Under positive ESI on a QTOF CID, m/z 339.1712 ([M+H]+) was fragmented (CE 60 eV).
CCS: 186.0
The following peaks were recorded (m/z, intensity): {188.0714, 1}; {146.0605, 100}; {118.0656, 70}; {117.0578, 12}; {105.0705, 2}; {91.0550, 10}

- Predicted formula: C20H22N2O3
- Compound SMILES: COCc1ccccc1CNC(=O)c1ccc2c(c1)CCN2C(C)=O
- Give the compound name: 1-acetyl-N-{[2-(methoxymethyl)phenyl]methyl}-2,3-dihydro-1H-indole-5-carboxamide
